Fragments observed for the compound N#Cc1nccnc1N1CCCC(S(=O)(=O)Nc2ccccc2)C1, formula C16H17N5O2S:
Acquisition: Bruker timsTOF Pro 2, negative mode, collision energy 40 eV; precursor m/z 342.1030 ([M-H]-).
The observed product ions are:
ABUNDANT (30-100%): 92.0505 | LESS ABUNDANT (5-30%): 91.0427 119.0359 | LOW ABUNDANCE (0-5%): 132.0437 155.0043 187.0982
CCS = 178.0
